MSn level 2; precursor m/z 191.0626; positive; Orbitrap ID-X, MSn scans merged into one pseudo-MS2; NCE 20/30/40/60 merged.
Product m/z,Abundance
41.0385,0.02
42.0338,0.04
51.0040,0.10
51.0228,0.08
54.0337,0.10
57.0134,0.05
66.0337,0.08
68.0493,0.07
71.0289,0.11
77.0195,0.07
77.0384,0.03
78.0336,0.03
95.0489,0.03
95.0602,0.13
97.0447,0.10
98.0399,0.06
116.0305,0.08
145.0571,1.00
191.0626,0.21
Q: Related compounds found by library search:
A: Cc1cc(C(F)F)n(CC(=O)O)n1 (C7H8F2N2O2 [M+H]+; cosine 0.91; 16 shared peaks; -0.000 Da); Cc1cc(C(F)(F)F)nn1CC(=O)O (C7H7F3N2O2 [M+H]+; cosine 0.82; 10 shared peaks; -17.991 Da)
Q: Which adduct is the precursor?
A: [M+H]+
Q: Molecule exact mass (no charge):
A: 190.0554
Q: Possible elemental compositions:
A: C7H8F2N2O2 (-0.3 ppm), C12H11Cl (+2.1 ppm), C8H12FO2P (-3.0 ppm); 4 CHNOPSFCl formulas within 5 ppm
Q: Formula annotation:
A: C7H8F2N2O2
Q: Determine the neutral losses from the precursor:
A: CH2O2 (formic acid (or H2O + CO)) to 145.0571
Q: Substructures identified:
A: carboxylic acid, pyrazole
Q: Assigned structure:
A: Cc1cc(C(F)F)nn1CC(=O)O
